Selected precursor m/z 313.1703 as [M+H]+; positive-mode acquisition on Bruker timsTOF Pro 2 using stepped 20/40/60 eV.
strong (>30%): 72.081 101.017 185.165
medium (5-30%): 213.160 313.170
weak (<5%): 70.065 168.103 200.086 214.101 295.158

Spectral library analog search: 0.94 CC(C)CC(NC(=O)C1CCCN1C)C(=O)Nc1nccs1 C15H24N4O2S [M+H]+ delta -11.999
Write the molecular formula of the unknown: C14H24N4O2S
Interpreted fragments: 213.160 C11H21N2O2+; 185.165 C10H21N2O+; 101.017 C3H5N2S+; 72.081 C4H10N+; 70.065 C4H8N+
Which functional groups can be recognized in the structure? amide, tertiary amine, thiazole
Annotated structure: CC(C)CC(NC(=O)C(C)N(C)C)C(=O)Nc1nccs1
